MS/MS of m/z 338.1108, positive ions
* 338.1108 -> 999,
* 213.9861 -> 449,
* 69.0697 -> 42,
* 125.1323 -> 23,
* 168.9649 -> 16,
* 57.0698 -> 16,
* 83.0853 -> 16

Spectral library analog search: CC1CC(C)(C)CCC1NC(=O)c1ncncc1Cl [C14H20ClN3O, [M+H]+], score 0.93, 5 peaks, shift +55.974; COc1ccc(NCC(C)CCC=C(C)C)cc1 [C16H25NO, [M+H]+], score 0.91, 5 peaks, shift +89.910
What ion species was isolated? [M+H]+
Uncharged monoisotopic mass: 337.1041
Molecular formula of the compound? C17H24BrNO
Identify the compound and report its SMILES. CC1CC(NC(=O)Cc2ccc(Br)cc2)CC(C)(C)C1
Exam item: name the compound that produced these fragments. 2-(4-bromophenyl)-N-(3,3,5-trimethylcyclohexyl)acetamide
Instrument: Orbitrap ID-X
Energy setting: NCE 20
